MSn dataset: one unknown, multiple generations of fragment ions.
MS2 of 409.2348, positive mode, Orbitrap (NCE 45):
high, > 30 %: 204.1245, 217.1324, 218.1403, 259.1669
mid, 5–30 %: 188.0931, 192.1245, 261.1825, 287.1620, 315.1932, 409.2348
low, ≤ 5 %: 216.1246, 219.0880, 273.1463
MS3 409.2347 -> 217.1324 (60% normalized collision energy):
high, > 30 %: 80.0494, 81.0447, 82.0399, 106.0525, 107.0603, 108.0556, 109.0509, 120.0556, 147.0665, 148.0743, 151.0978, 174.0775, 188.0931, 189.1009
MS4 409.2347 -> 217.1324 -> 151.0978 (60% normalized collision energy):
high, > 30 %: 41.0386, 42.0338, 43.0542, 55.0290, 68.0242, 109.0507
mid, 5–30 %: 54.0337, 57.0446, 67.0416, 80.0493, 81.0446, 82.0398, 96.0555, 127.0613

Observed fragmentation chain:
C22H29N6O2+ -(C9H12N4O)-> C13H17N2O+
Adduct: [M+H]+
Formula: C22H28N6O2
Smiles: CCCc1cc(N2CCN(C(=O)C(C)Oc3ccccc3)CC2)nc2nnc(C)n12
Name: 1-(4-{3-METHYL-5-PROPYL-[1,2,4]TRIAZOLO[4,3-A]PYRIMIDIN-7-YL}PIPERAZIN-1-YL)-2-PHENOXYPROPAN-1-ONE
